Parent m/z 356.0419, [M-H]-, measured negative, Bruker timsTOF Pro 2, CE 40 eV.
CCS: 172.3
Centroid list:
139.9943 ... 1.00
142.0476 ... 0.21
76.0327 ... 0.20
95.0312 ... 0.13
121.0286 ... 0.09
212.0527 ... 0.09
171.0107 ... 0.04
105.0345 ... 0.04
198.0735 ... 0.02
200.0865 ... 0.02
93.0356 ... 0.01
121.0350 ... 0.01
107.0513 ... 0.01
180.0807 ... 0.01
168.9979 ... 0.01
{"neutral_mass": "357.0482", "precursor_ion": "C15H12F2NO5S-", "formula": "C15H13F2NO5S", "smiles": "c1cc(S(=O)(=O)N(C)c2c(F)cccc2F)cc(C(=O)O)c1OC"}
